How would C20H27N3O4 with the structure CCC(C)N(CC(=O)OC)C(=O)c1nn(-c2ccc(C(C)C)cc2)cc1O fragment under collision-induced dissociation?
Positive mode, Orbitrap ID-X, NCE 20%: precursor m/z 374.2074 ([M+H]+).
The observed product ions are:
tall (over 30%): [146.1175	229.0973	247.1078	318.1448]
medium (5 to 30%): [258.1237	286.1188	374.2070]
short (up to 5%): [300.1344	314.1863	342.1807]
